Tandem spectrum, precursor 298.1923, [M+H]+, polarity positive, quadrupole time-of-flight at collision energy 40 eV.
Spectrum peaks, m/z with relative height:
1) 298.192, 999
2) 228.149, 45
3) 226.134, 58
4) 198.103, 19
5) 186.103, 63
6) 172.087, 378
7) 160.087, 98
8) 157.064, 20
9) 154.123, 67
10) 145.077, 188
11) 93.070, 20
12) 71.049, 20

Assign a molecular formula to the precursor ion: C18H24N3O+
What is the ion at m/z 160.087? C9H10N3+
Proposed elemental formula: C18H23N3O
Predicted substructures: aniline nitrogen, benzene ring, piperidine, pyrimidine
Please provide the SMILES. Cc1ccc2ncnc(N3CCC(C4CCCO4)CC3)c2c1
